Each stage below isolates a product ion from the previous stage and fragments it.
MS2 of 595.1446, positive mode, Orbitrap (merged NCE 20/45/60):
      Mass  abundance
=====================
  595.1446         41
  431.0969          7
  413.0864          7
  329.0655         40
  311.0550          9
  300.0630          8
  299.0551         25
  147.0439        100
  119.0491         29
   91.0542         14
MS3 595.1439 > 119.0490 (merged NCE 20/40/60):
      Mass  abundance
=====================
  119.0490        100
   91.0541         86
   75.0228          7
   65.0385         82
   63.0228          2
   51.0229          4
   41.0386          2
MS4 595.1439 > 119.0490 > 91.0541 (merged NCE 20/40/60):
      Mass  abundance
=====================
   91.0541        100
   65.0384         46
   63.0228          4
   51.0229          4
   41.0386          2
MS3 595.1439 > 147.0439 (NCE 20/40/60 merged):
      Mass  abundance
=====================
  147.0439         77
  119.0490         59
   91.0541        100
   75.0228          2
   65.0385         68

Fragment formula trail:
C30H27O13+ -(C22H20O12)-> C8H7O+ -(CO)-> C7H7+
C30H27O13+ -(C21H20O11)-> C9H7O2+
Question: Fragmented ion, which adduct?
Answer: [M+H]+
Question: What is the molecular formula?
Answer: C30H26O13
Question: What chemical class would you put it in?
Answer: Phenylpropanoids and polyketides > Flavonoids
Question: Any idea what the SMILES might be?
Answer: Oc1cc(-c2cc(=O)c3c(O)cc(O)c(C4OC(CO)C(O)C(O)C4OC(=O)C=Cc4ccc(O)cc4)c3o2)ccc1O
Question: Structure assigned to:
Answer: Orientin-2''-O-p-trans-coumarate
Question: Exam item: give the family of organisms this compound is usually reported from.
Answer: Fabaceae
